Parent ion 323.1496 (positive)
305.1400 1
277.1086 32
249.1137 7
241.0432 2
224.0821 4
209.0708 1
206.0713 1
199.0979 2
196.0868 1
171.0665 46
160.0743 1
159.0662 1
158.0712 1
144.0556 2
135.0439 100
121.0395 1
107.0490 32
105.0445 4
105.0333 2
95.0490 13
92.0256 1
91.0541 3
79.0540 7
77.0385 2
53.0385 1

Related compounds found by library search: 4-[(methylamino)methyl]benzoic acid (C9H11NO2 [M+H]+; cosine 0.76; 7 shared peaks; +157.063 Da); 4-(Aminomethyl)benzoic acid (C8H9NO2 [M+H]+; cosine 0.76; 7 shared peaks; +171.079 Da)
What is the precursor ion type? [M+H]+
neutral_monoisotopic_mass: 322.1430
Anyone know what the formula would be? C18H18N4O2
Diagnostic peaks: 135.0439 = methylenedioxybenzyl or methoxybenzoyl; 105.0333 = benzoyl
What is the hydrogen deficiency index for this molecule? 12
Name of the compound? N-{2-CYCLOBUTYL-[1,2,4]TRIAZOLO[1,5-A]PYRIDIN-8-YL}-2-METHOXYBENZAMIDE
Structure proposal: COc1ccccc1C(=O)Nc1cccn2nc(C3CCC3)nc12
Instrument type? Orbitrap ID-X
Energy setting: NCE 60
